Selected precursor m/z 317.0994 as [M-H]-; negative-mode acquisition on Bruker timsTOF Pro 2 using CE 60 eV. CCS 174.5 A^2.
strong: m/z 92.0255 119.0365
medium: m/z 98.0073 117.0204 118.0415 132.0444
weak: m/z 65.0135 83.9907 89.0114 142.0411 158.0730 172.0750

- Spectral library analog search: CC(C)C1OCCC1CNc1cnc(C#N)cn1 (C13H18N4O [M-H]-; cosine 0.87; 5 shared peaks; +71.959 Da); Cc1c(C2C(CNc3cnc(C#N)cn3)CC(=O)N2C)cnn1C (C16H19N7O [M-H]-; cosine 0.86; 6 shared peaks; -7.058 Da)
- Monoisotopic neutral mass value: 318.1063
- Which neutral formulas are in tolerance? C11H24FO5PS (+0.2 ppm), C15H21Cl2FN2 (+0.3 ppm), C14H15FN6S (+1.2 ppm), C11H19N4O5P (-8.3 ppm); 61 CHNOPSFCl formulas within 10 ppm
- Based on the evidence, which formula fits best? C14H15FN6S
- Which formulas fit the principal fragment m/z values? 119.0365 C5H3N4-; 117.0204 C5HN4-; 92.0255 C4H2N3-
- Putative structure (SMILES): N#Cc1cnc(NCC2CC(F)CN2Cc2nccs2)cn1
